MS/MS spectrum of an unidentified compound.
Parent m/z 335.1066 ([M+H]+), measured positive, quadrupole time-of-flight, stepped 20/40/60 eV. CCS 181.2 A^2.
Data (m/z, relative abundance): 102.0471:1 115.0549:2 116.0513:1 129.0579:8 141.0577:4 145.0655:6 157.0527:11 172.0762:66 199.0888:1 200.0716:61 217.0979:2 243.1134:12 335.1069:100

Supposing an [M+H]+ ion, M works out to 335.1066 - 1.0073 = 334.0993 Da.
Elemental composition C16H18N2O4S (+1.8 ppm, RDBE 9), picked from 88 formulas within 10 ppm.
Can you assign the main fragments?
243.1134 C14H15N2O2+, loss of C2H4O2S
200.0716 C12H10NO2+, loss of C4H9NO2S
172.0762 C11H10NO+, loss of C5H9NO3S
129.0579 C9H7N+, loss of C7H12NO4S
With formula C16H18N2O4S, the structure that explains the spectrum is COc1ccc2cc(C(=O)NC3CCS(=O)(=O)C3)c(C)nc2c1.
